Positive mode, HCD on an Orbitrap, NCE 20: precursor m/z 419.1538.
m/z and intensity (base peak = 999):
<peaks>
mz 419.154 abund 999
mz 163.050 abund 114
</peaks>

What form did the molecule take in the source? [M+H]+
Empirical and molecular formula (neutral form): C23H22N4O2S
SMILES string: COc1ccccc1-c1csc(C2CCN(C(=O)c3cn4ccccc4n3)CC2)n1
